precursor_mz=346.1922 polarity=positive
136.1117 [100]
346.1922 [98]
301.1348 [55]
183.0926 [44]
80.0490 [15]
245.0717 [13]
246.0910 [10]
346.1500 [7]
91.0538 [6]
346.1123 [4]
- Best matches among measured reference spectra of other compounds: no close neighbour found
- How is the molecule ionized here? [M+H]+
- Composition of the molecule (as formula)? C19H24FN3O2
- Assign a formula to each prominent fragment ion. 301.1348 C17H18FN2O2+; 245.0717 C13H10FN2O2+; 183.0926 C9H12FN2O+; 136.1117 C9H14N+; 80.0490 C5H6N+
- Inferred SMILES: CC(C)CC(C(=O)Nc1ccc(F)c(C(=O)N(C)C)c1)n1cccc1
- MS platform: Orbitrap ID-X
- Which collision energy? 20% (normalized)
